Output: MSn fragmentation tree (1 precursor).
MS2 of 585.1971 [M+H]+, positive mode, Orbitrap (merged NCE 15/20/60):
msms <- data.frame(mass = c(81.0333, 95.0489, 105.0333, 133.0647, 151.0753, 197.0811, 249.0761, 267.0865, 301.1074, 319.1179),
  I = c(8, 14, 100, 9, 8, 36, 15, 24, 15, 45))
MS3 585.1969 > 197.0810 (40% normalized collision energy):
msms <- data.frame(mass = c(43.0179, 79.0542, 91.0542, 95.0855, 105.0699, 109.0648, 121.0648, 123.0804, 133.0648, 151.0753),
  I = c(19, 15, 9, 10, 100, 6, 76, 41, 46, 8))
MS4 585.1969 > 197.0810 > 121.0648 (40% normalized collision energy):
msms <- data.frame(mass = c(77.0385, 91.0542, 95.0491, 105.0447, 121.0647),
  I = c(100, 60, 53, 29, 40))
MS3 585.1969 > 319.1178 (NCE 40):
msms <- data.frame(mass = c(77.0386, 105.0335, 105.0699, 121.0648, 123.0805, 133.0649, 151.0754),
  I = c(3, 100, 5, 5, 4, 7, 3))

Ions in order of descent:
C30H33O12+ -(C20H20O8)-> C10H13O4+ -(C2H4O3)-> C8H9O+
C30H33O12+ -(C13H14O6)-> C17H19O6+
What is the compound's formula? C30H32O12. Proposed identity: Benzoylpaeoniflorin. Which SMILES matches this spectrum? CC12CC3(O)OC(O1)C1(COC(=O)c4ccccc4)C3CC21OC1OC(COC(=O)c2ccccc2)C(O)C(O)C1O.
